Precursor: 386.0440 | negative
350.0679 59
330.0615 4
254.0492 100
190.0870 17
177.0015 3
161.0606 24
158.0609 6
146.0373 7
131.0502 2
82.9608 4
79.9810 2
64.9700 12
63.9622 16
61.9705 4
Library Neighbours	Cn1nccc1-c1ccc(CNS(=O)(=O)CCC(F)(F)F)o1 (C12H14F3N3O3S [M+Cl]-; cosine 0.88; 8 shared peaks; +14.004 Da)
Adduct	[M+Cl]-
Neutral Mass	351.0752
Candidate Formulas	C14H16F3NO4S (-1.8 ppm), C20H9N5O2 (-2.9 ppm), C9H19F2N3O5S2 (+3.4 ppm); 50 CHNOPSFCl formulas within 5 ppm
Formula	C14H16F3NO4S
Precursor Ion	C14H16ClF3NO4S-
Neutral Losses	ClH (hydrogen chloride) to 350.0679
Smiles	COC(CNS(=O)(=O)CCC(F)(F)F)c1cc2ccccc2o1
Instrument	Orbitrap ID-X, MSn scans merged into one pseudo-MS2
Collision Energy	stepped or merged NCE 15/20/40/60
